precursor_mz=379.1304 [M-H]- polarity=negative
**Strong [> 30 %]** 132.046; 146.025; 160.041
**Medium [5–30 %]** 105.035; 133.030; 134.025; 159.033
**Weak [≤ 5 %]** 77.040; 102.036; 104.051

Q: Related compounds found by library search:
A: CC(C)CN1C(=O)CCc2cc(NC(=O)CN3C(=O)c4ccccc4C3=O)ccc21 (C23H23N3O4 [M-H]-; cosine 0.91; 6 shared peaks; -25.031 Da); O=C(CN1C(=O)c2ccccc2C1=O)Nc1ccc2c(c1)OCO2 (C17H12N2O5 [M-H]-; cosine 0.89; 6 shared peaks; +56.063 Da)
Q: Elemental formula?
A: C21H20N2O5
Q: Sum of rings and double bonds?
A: 13
Q: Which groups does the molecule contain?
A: amide; imide; benzene ring
Q: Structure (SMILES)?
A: O=C(CN1C(=O)c2ccccc2C1=O)Nc1cccc(OCC2CCCO2)c1
Q: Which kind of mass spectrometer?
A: Bruker timsTOF Pro 2
Q: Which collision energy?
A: 40 eV
Q: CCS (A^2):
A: 196.3
